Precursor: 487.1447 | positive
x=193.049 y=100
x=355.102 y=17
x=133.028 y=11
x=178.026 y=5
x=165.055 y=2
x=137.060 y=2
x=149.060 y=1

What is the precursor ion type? [M+H]+
Which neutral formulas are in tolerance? C21H26O13 (+0.2 ppm), C21H17F3N8O3 (-0.3 ppm), C21H25F6O4P (-4.2 ppm); 209 CHNOPSFCl formulas within 5 ppm
Which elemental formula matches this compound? C21H26O13
Fragment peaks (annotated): 355.102 C16H19O9+; 193.049 C10H9O4+; 178.026 C9H6O4+; 133.028 C8H5O2+
Which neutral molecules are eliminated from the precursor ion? C5H8O4 (an anhydropentose) to 355.102
Identify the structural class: Phenylpropanoids and polyketides / Coumarins and derivatives
Identify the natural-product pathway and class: Shikimates and Phenylpropanoids; Coumarins
Substructure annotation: alcohol; methoxy; glycoside; benzene ring
Annotated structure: COc1cc2ccc(=O)oc2cc1OC1OC(COC2OCC(O)C(O)C2O)C(O)C(O)C1O
Compound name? Fabiatrin
Instrument: Orbitrap ID-X
Energy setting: NCE 15/20/60 merged
